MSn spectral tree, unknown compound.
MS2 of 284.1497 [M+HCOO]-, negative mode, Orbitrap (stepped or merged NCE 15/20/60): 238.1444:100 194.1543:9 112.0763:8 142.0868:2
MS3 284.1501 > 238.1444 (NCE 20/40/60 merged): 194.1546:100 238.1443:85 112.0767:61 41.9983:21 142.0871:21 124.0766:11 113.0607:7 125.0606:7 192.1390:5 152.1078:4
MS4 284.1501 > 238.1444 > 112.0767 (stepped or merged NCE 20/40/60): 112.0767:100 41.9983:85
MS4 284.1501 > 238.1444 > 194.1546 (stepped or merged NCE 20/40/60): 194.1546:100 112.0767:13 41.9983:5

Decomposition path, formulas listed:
C14H22NO5- -(CH2O2)-> C13H20NO3- -(C7H10O2)-> C6H10NO-
C14H22NO5- -(CH2O2)-> C13H20NO3- -(CO2)-> C12H20NO-
Q: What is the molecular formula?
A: C13H21NO3
Q: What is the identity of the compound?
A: 4-cyclopentaneamidocyclohexane-1-carboxylic acid
Q: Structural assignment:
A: O=C(O)C1CCC(NC(=O)C2CCCC2)CC1
